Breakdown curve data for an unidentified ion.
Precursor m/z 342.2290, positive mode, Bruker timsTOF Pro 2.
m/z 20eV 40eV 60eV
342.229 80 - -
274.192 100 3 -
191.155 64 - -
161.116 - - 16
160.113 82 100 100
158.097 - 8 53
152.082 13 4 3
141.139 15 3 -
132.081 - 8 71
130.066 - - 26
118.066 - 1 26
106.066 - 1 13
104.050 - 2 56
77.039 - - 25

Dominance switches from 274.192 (C16H24N3O+) to 160.113 (C11H14N+) across the collision energy range.
Ionized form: [M+H]+
Major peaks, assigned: 274.192 C16H24N3O+; 191.155 C12H19N2+; 160.113 C11H14N+; 158.097 C11H12N+; 152.082 C7H10N3O+; 141.139 C8H17N2+; 132.081 C9H10N+; 130.066 C9H8N+
What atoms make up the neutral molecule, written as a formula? C19H27N5O
Molecular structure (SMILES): CN(C(=O)NCCCn1ccnc1)C1CCCN(c2ccccc2)C1
